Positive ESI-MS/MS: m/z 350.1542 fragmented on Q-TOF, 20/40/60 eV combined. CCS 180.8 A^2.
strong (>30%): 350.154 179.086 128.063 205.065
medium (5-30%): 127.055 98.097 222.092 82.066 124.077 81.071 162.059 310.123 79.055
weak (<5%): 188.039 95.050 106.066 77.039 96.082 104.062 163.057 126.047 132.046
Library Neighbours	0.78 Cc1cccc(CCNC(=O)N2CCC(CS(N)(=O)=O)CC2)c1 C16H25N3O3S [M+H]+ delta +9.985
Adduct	[M+H]+
Neutral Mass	349.1460
Formula	C17H23N3O3S
Fragments	222.092 C15H12NO+; 162.059 C6H12NO2S+; 128.063 C10H8+; 127.055 C10H7+; 124.077 C7H10NO+; 98.097 C6H12N+; 82.066 C5H8N+; 81.071 C6H9+
Smiles	C#CCC(NC(=O)N1CCC(CS(N)(=O)=O)CC1)c1ccccc1
